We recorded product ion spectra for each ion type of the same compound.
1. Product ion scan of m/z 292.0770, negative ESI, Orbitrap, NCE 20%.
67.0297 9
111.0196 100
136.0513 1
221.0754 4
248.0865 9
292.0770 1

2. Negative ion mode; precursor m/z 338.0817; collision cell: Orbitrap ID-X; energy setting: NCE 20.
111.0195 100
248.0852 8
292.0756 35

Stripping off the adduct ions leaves 293.0843 from 292.0770 as [M-H]-; 293.0835 from 338.0817 as [M+HCOO]-.
Question: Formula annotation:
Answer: C13H15N3O3S
Question: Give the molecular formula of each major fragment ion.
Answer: from the [M+HCOO]- precursor, 292.0756 C13H14N3O3S-; 248.0852 C12H14N3OS-; 111.0195 C4H3N2O2-
Question: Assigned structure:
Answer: CCc1ccc(C(=O)NCCn2cnc(C(=O)O)c2)s1
